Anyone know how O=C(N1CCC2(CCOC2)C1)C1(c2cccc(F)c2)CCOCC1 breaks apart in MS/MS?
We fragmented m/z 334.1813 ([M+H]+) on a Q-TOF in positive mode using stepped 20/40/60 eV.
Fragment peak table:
334.1817 : 1.000
179.0875 : 0.841
109.0455 : 0.433
149.0770 : 0.369
161.0768 : 0.239
135.0612 : 0.159
146.0533 : 0.136
